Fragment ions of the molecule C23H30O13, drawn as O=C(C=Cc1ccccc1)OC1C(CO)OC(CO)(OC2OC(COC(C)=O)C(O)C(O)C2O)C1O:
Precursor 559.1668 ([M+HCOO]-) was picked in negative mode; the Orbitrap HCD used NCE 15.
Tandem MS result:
mz,intensity,formula
147.0450,999,C9H7O2-
365.1069,148,C14H21O11-
513.1596,120,C23H29O13-
